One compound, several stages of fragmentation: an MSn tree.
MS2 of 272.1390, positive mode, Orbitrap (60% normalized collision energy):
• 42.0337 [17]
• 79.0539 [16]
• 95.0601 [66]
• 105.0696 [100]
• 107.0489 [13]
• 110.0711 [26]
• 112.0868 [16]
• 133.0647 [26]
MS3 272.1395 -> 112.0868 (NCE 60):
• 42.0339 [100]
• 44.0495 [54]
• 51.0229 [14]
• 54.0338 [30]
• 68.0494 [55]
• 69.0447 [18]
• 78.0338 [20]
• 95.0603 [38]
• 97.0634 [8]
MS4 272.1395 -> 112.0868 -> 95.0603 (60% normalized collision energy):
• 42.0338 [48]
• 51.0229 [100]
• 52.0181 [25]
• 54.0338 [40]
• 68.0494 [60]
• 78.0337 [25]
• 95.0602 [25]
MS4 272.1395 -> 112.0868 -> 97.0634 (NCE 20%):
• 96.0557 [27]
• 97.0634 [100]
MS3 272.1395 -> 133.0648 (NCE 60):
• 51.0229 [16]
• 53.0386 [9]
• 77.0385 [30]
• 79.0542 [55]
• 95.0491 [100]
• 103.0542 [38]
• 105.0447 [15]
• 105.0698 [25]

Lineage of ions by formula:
C15H18N3O2+ -(C10H8O2)-> C5H10N3+ -(H3N)-> C5H7N2+
C15H18N3O2+ -(C10H8O2)-> C5H10N3+ -(CH3)-> C4H7N3+
C15H18N3O2+ -(C6H9N3O)-> C9H9O+
Precursor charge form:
[M+H]+
What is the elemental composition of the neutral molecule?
C15H17N3O2
Propose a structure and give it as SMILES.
Cc1n[nH]c(C)c1NC(=O)C1COc2ccccc2C1
